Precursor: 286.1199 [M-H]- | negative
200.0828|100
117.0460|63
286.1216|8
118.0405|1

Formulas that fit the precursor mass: C15H17N3O3 (+0.6 ppm), C9H18N7O2P (+4.2 ppm), C15H20ClF2N (+6.8 ppm), C9H22ClN3O5 (+8.3 ppm); 29 CHNOPSFCl formulas within 10 ppm. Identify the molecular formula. C15H17N3O3. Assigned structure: CC(CN(C(=O)c1cn2ccccc2n1)C1CC1)C(=O)O. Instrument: Bruker timsTOF Pro 2. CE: 20/40/60 eV combined. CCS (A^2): 170.2.
